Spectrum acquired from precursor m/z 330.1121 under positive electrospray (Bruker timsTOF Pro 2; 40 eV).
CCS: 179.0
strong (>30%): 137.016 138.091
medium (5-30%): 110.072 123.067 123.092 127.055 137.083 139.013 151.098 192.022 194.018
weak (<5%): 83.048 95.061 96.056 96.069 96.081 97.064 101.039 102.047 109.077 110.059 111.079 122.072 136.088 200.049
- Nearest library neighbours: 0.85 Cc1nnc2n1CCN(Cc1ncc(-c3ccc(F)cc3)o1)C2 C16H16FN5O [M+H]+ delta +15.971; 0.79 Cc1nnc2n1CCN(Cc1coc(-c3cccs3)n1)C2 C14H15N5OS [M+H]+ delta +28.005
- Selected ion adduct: [M+H]+
- Assigned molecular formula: C16H16ClN5O
- Identify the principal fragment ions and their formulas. 192.022 C10H7ClNO+; 151.098 C7H11N4+; 123.067 C5H7N4+; 110.072 C5H8N3+; 95.061 C5H7N2+
- Tentative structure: Cc1nnc2n1CCN(Cc1ncc(-c3ccc(Cl)cc3)o1)C2
- Identified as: 5-(4-chlorophenyl)-2-({3-methyl-5H,6H,7H,8H-[1,2,4]triazolo[4,3-a]pyrazin-7-yl}methyl)-1,3-oxazole
